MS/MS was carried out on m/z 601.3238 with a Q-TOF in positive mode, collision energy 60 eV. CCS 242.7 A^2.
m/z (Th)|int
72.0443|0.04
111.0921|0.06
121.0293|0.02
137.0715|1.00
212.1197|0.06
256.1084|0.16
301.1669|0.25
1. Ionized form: [2M+H]+
2. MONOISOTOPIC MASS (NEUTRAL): 300.1586
3. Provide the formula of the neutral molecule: C16H20N4O2
4. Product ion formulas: 301.1669 C16H21N4O2+, 256.1084 C14H14N3O2+, 212.1197 C13H14N3+, 137.0715 C7H9N2O+, 111.0921 C6H11N2+, 72.0443 C3H6NO+
5. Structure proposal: Cc1nn(C)c(C)c1C(=O)Nc1ccc(C(=O)N(C)C)cc1
